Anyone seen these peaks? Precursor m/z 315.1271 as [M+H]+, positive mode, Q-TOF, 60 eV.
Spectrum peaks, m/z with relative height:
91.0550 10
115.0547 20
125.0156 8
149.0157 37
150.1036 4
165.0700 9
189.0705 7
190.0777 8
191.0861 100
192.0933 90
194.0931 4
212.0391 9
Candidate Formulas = C12H23FO6S (-0.4 ppm), C18H19ClN2O (+3.9 ppm), C14H23N2O2PS (-6.2 ppm); 43 CHNOPSFCl formulas within 10 ppm
Formula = C18H19ClN2O
Groups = amide, primary amine, benzene ring, aryl chloride
Smiles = NCCC(=O)N1Cc2cc(Cl)ccc2CC1c1ccccc1
